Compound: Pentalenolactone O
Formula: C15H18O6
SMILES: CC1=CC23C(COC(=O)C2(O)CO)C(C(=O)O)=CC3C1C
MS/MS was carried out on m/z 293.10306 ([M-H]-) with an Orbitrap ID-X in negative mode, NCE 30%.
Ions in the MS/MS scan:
S 30-100%:
103.00366 [C3H3O4-], 145.10225 [C11H13-], 147.11791 [C11H15-], 187.11252 [C13H15O-], 219.10199 [C13H15O3-], 231.10176 [C14H15O3-], 249.11217 [C14H17O4-], 293.10147 [C15H17O6-]
M 5-30%:
59.01371 [C2H3O2-], 72.99303 [C2HO3-], 135.08160 [C9H11O-], 189.09168 [C12H13O2-], 191.10741 [C12H15O2-], 201.09163 [C13H13O2-], 207.10217 [C12H15O3-], 263.09109 [C14H15O5-]
